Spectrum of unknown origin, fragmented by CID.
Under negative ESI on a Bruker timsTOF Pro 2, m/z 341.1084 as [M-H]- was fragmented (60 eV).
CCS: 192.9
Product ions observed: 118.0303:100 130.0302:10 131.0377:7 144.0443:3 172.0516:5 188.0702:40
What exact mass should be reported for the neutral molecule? 342.1150. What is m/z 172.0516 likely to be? C9H6N3O-. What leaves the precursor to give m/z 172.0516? C8H11NOS. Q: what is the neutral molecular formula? C17H18N4O2S. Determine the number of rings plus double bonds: 11. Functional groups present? amide, methoxy, benzene ring, thiophene. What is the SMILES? COc1ccc(-c2nc(CNC(=O)Cc3ccc(C)s3)n[nH]2)cc1.
